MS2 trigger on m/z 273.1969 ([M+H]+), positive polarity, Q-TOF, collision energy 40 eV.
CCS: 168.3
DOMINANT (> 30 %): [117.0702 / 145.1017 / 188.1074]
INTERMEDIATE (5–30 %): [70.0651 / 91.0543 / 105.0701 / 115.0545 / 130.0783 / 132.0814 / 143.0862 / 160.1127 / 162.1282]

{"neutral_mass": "272.1889", "precursor_ion": "C17H25N2O+", "fragments": "188.1074 C12H14NO+; 162.1282 C11H16N+; 145.1017 C11H13+; 143.0862 C11H11+; 130.0783 C10H10+; 117.0702 C9H9+; 105.0701 C8H9+; 91.0543 C7H7+", "diagnostic_ions": "91.0543 = benzyl/tropylium", "formula": "C17H24N2O", "rdbe": "7", "groups": "amide, primary amine, benzene ring", "smiles": "CCC1c2ccccc2CCN1C(=O)CC1(N)CCC1", "name": "2-(1-aminocyclobutyl)-1-(1-ethyl-1,2,3,4-tetrahydroisoquinolin-2-yl)ethan-1-one"}
